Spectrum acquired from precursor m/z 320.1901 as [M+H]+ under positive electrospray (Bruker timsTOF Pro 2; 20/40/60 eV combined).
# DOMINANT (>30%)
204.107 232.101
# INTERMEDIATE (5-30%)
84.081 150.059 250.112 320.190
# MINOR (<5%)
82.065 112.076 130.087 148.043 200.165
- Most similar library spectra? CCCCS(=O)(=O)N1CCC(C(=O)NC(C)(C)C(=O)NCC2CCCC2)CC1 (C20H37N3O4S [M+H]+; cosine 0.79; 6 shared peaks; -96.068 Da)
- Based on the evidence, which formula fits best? C15H29NO4S
- Formula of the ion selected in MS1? C15H30NO4S+
- Formula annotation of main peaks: 250.112 C10H20NO4S+; 232.101 C10H18NO3S+; 204.107 C9H18NO2S+; 150.059 C5H12NO2S+; 84.081 C5H10N+
- Output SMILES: CCCCS(=O)(=O)N1CCC(C(=O)OCC(C)(C)C)CC1
